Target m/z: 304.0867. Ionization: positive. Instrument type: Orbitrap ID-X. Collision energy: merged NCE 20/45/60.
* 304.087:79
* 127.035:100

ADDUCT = [M+H]+
NEUTRAL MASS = 303.0795
CANDIDATE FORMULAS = C13H10F5N3 (-0.2 ppm), C8H16F2N3O5P (-0.5 ppm), C11H18N3O3PS (-4.0 ppm), C10H11F2N5O4 (+5.0 ppm); 25 CHNOPSFCl formulas within 5 ppm
FORMULA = C13H10F5N3
FRAGMENTS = 127.035 C7H5F2+
SMILES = Cc1nc(NCc2c(F)cccc2F)cc(C(F)(F)F)n1
